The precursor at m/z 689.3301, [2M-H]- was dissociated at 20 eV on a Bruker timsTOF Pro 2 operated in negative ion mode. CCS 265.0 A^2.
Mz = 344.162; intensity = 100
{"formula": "C18H23N3O4"}
